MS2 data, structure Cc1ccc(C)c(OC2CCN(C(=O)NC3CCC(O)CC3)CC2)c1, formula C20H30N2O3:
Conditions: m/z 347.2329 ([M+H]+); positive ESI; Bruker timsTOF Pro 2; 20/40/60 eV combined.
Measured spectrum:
Mass | 347.2338 | 249.1596 | 232.1338 | 225.1600 | 206.1547 | 204.1020 | 161.0969 | 135.0812 | 123.0817 | 110.0608 | 105.0706 | 84.0811 | 81.0702 | 79.0548 | 77.0389 | 67.0545
relative abundance | 48 | 2 | 27 | 9 | 100 | 2 | 2 | 5 | 3 | 5 | 7 | 100 | 9 | 6 | 2 | 3
label | C20H31N2O3+ | C14H21N2O2+ | C14H18NO2+ | C12H21N2O2+ | C13H20NO+ | C12H14NO2+ | C11H13O+ | C9H11O+ | C8H11O+ | C6H8NO+ | C8H9+ | C5H10N+ | C6H9+ | C6H7+ | C6H5+ | C5H7+
Collision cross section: 196.6
